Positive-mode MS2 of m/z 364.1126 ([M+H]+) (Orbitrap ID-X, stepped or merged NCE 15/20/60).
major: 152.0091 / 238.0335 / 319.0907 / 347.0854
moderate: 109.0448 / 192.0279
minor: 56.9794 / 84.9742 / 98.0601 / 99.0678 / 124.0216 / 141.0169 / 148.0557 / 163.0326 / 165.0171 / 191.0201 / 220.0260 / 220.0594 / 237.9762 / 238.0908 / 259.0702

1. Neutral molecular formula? C17H18FN3O3S
2. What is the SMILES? N1(C(=O)c2csc(Cc3ccccc3F)n2)CCOC(C)C1C(N)=O
